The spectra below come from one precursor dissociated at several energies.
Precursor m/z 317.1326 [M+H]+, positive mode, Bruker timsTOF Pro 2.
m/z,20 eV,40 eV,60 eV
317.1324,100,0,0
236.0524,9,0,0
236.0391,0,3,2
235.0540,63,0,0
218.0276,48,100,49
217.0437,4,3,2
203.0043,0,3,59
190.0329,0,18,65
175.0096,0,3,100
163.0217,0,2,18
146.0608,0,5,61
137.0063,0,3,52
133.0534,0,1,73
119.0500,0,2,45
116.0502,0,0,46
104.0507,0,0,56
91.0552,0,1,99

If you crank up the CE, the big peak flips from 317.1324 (C17H21N2O2S+) to 175.0096 (C9H5NOS+).
fragments	235.0540 C11H11N2O2S+; 218.0276 C11H8NO2S+; 203.0043 C10H5NO2S+; 190.0329 C10H8NOS+; 175.0096 C9H5NOS+; 91.0552 C7H7+
formula	C17H20N2O2S
smiles	COc1ccccc1-c1nc(C(=O)NC2CCCCC2)cs1
